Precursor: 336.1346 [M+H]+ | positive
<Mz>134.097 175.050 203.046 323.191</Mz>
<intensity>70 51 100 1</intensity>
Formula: C19H17N3O3
Smiles: Cc1cccc2c1CCN2C(=O)Cn1c(=O)[nH]c2ccccc2c1=O
Instrument: Bruker timsTOF Pro 2
Collision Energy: 20 eV
Ccs: 258.0
